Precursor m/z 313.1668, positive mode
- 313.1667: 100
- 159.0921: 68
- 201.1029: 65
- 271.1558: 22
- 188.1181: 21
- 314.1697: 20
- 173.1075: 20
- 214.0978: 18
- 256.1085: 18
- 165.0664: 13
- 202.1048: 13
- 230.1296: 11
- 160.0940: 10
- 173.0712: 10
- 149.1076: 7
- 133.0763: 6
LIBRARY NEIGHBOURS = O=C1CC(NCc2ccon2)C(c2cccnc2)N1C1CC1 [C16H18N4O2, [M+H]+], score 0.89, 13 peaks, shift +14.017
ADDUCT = [M+H]+
FORMULA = C17H20N4O2
SMILES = Cc1cc(CNC2CC(=O)N(C3CC3)C2c2cccnc2)no1
NAME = (4R,5S)-1-cyclopropyl-4-{[(5-methyl-1,2-oxazol-3-yl)methyl]amino}-5-(pyridin-3-yl)pyrrolidin-2-one
INSTRUMENT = Bruker timsTOF Pro 2
COLLISION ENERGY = 20 eV
CCS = 175.5
